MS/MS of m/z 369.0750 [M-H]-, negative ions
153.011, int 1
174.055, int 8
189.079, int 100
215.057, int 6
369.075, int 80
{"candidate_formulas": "C18H15ClN4O3 (-2.7 ppm), C10H20FN6O2PS2 (+3.2 ppm), C14H24FO4PS2 (-4.0 ppm), C13H23ClN2O4S2 (+9.5 ppm); 161 CHNOPSFCl formulas within 10 ppm", "formula": "C18H15ClN4O3", "smiles": "COc1ccccc1-c1nnc(NC(=O)C2Cc3cc(Cl)ccc3O2)[nH]1", "instrument": "Bruker timsTOF Pro 2", "collision_energy": "20 eV", "ccs": "194.1"}
